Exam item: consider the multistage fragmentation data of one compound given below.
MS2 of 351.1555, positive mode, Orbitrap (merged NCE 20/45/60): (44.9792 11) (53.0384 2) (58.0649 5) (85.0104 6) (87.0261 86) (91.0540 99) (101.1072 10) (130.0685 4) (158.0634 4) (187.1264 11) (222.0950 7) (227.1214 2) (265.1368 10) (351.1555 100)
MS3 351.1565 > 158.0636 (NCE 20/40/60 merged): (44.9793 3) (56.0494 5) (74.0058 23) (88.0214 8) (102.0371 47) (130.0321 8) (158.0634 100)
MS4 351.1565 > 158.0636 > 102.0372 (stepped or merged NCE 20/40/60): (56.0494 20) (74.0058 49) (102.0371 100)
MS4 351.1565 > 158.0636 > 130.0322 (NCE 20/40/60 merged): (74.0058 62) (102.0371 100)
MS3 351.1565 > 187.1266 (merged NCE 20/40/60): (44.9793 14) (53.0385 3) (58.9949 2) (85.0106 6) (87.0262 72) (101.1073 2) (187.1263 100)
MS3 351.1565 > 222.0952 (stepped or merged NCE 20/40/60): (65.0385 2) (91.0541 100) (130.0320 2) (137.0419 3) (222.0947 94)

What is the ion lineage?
C18H27N2OS2+ -(C11H15NS)-> C7H12NOS+ -(C3H4O)-> C4H8NS+
C18H27N2OS2+ -(C11H15NS)-> C7H12NOS+ -(C2H4)-> C5H8NOS+
C18H27N2OS2+ -(C9H8OS)-> C9H19N2S+
C18H27N2OS2+ -(C6H11NS)-> C12H16NOS+
What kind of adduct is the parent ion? [M+H]+. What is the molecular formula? C18H26N2OS2. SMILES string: C1CN(C(=O)CSCc2ccccc2)CCN(C2CCSC2)C1.
